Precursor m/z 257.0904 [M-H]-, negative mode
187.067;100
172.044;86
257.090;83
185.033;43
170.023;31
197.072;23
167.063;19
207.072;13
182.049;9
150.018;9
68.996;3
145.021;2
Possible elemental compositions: C12H13F3N2O (-1.2 ppm), C9H14N4O5 (+4.9 ppm), C11H18ClF3O (-8.3 ppm); 23 CHNOPSFCl formulas within 10 ppm. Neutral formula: C12H13F3N2O. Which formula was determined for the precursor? C12H12F3N2O-. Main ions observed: 207.072 C11H9F2N2-, 197.072 C12H9N2O-, 187.067 C11H8FN2-, 185.033 C8H4F3N2-, 170.023 C8H3F3N-. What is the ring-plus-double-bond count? 6. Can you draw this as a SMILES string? CCC(CO)Nc1cc(C#N)ccc1C(F)(F)F. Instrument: Bruker timsTOF Pro 2. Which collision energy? stepped 20/40/60 eV. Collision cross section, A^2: 149.3.
